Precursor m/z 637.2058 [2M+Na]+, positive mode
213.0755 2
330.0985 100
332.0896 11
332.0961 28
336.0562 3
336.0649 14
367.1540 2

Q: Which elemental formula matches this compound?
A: C15H18ClN3O2
Q: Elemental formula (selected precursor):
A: C30H36Cl2N6NaO4+
Q: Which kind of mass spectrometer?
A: Bruker timsTOF Pro 2
Q: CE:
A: 40 eV
Q: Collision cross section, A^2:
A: 242.6
